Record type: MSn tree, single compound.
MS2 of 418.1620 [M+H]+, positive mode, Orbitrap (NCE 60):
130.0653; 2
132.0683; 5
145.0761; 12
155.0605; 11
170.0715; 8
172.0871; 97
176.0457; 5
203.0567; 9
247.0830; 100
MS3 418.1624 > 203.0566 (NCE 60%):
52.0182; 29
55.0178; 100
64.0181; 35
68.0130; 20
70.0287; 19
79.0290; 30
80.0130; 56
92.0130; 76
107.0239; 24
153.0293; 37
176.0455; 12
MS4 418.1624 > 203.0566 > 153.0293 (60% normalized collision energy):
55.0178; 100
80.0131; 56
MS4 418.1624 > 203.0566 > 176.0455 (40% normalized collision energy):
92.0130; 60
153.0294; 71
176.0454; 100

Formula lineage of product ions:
C21H20N7O3+ -(C12H13N3O)-> C9H7N4O2+ -(CHN)-> C8H6N3O2+
Provide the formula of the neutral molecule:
C21H19N7O3
Report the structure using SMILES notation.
Nc1ccc(-c2cccc(C(=O)Nc3cnc4nc(N5CCOCC5)oc4c3)n2)cn1
